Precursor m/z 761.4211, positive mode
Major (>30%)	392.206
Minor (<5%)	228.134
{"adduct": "[2M+Na]+", "formula": "C20H27N5O2", "fragments": "392.206 C20H27N5NaO2+", "instrument": "Bruker timsTOF Pro 2", "collision_energy": "20/40/60 eV combined", "ccs": "273.0"}
